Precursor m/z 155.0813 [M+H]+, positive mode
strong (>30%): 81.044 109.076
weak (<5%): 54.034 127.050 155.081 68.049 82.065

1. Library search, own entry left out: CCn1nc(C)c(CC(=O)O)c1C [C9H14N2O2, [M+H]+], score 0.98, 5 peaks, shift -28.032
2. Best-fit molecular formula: C7H10N2O2
3. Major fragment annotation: 127.050 C5H7N2O2+; 109.076 C6H9N2+; 81.044 C4H5N2+
4. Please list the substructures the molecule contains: carboxylic acid; pyrazole
5. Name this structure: 2-(1-ethyl-1H-pyrazol-4-yl)acetic acid
6. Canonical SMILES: CCn1cc(CC(=O)O)cn1
7. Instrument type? Orbitrap ID-X
8. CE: NCE 45
